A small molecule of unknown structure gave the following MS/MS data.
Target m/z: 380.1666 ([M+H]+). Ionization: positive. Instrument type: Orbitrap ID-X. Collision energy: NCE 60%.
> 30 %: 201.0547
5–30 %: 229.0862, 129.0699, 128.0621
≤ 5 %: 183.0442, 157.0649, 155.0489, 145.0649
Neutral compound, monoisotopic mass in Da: 379.1595. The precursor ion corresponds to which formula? C20H24F2NO4+. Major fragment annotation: 229.0862 C14H13O3+; 201.0547 C12H9O3+; 183.0442 C12H7O2+; 157.0649 C11H9O+; 145.0649 C10H9O+; 129.0699 C10H9+; 128.0621 C10H8+. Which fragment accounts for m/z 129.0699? C10H9+. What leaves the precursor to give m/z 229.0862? C6H11F2NO. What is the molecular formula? C20H23F2NO4. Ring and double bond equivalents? 9. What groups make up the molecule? ester, alcohol, tertiary amine, benzene ring, piperidine, furan. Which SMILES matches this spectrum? CCOC(=O)c1ccc(-c2ccc(CN3CCC(O)(C(F)F)CC3)o2)cc1.
